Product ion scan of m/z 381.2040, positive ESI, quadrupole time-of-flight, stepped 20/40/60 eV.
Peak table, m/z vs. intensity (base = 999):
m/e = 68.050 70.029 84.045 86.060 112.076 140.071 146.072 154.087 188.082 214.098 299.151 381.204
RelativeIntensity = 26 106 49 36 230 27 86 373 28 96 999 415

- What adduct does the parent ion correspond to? [M+H]+
- Composition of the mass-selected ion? C20H25N6O2+
- what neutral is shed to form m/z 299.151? C4H6N2
- Which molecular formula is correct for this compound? C20H24N6O2
- Connectivity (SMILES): Cc1nccn1CCCC(=O)N1CCOCC1c1ncnn1-c1ccccc1
